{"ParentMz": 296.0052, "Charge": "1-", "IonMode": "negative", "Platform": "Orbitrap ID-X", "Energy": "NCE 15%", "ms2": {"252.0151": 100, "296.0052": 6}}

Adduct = [M-H]-
Candidate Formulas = C14H10Cl2FNO (+0.4 ppm), C7H3F4N5O4 (+1.2 ppm), C12H11NO4S2 (-1.6 ppm), C11H9FN3O2PS (-4.2 ppm); 23 CHNOPSFCl formulas within 5 ppm
Formula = C12H11NO4S2
Fragments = 252.0151 C11H10NO2S2-
Smiles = CN(c1ccccc1)S(=O)(=O)c1csc(C(=O)O)c1
